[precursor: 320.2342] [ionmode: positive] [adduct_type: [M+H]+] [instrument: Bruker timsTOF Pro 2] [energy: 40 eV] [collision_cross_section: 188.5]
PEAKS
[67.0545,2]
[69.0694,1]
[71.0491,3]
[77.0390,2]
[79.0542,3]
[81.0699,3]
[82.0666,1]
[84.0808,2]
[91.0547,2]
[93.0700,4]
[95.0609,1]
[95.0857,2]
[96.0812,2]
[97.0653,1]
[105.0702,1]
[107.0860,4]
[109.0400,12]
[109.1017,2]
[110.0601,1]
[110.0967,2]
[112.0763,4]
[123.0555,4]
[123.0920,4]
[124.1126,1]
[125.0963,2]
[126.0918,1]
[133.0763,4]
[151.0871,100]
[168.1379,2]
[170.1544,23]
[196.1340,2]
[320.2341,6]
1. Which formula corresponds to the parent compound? C18H29N3O2
2. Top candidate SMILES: [nH]1nc(C)c(C(=O)N2CCC(C3CCCOC3)CC2)c1C(C)C
